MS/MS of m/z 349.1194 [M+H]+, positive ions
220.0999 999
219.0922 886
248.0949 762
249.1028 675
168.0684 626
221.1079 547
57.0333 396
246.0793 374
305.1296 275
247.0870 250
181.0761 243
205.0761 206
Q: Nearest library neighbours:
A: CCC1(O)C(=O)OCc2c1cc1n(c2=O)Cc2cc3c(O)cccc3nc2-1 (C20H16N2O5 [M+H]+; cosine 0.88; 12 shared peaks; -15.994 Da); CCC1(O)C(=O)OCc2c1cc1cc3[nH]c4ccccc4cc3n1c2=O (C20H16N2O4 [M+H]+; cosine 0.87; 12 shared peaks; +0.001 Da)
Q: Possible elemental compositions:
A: C11H23Cl2FN4O3 (-2.9 ppm), C20H16N2O4 (+3.2 ppm), C18H18F2N2OS (+3.8 ppm); 50 CHNOPSFCl formulas within 5 ppm
Q: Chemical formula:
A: C20H16N2O4
Q: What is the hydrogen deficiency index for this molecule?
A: 14
Q: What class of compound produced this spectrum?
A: Camptothecins
Q: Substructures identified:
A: lactone; alcohol; benzene ring; pyridine
Q: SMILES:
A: CCC1(O)C(=O)OCc2c1cc1n(c2=O)Cc2cc3ccccc3nc2-1
Q: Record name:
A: camptothecin
Q: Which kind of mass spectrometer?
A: Orbitrap ID-X
Q: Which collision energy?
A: 60% (normalized)
